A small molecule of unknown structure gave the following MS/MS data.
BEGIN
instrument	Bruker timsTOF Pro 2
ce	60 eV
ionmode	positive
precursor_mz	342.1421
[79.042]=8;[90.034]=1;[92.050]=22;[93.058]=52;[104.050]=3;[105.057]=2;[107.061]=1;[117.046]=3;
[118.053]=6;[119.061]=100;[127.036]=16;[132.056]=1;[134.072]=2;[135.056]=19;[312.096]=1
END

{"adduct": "[M+H]+", "formula": "C19H17F2N3O", "smiles": "Fc1cc(F)cc(C2(c3nc(Cc4cccnc4)no3)CCCC2)c1"}
